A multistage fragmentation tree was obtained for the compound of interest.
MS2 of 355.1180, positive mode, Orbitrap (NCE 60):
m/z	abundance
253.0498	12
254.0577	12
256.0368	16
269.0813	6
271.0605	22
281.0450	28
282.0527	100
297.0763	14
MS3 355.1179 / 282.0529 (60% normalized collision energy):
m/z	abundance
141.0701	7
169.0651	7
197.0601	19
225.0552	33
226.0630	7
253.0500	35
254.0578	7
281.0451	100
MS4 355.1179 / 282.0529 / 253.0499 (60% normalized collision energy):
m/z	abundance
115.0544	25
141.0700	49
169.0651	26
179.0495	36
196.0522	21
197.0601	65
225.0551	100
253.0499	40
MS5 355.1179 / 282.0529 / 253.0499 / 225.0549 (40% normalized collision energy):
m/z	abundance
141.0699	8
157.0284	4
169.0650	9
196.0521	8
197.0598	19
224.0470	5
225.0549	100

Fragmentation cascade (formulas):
C20H19O6+, minus C4H9O gives C16H10O5+, minus CHO gives C15H9O4+, minus CO gives C14H9O3+
{"adduct": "[M+H]+", "formula": "C20H18O6", "class": "Benzopyrans / 1-benzopyrans", "smiles": "COc1cccc2oc3cc4c(c(O)c3c(=O)c12)C1CCCC(C)(O4)O1", "name": "Chaetoxanthone B"}
